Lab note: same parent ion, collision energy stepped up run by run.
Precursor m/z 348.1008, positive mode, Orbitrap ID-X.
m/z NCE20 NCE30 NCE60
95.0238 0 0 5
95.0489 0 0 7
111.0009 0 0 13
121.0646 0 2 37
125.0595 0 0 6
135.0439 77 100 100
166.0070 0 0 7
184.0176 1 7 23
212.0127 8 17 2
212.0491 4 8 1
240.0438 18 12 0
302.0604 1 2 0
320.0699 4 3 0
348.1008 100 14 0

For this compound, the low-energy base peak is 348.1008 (C16H18N3O4S+) and the high-energy base peak is 135.0439 (C8H7O2+).
1. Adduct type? [M+H]+
2. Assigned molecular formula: C16H17N3O4S
3. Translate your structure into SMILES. CCOC(=O)c1cnc(SCC(=O)c2ccc(OC)cc2)nc1N
4. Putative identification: ethyl 4-amino-2-({2-[4-(methyloxy)phenyl]-2-oxoethyl}sulfanyl)pyrimidine-5-carboxylate
